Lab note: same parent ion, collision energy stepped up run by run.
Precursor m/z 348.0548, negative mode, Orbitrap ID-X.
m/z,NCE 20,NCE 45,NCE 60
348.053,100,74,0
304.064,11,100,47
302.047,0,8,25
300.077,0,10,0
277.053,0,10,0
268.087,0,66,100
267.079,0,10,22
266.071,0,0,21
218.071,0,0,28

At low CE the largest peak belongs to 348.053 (C19H11ClN3O2-); by high CE, 268.087 (C18H10N3-) is largest.
- Anyone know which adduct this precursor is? [M-H]-
- Which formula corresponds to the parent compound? C19H12ClN3O2
- Propose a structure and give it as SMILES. O=C(O)c1ccc2c(c1)nc(Nc1cccc(Cl)c1)c1ccncc12
- Compound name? Silmitasertib
